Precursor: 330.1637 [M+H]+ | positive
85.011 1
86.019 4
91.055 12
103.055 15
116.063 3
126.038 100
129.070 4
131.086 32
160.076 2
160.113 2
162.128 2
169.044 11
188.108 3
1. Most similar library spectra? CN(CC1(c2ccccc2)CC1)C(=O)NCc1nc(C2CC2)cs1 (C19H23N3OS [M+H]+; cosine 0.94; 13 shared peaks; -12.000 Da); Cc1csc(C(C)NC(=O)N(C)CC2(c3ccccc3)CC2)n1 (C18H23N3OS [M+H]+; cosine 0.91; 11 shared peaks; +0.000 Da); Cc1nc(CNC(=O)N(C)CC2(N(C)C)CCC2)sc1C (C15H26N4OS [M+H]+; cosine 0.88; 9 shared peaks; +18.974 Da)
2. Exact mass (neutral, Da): 329.1562
3. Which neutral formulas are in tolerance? C18H23N3OS (+0.7 ppm), C15H21F2N3O3 (+4.0 ppm), C17H28ClNOS (-4.8 ppm), C10H19F4N7O (-7.0 ppm); 40 CHNOPSFCl formulas within 10 ppm
4. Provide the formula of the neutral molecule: C18H23N3OS
5. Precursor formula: C18H24N3OS+
6. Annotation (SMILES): C1CC1(CN(C)C(=O)NCc1nc(C)c(C)s1)c1ccccc1
7. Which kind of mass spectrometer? Bruker timsTOF Pro 2
8. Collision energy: 40 eV
9. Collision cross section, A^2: 174.5
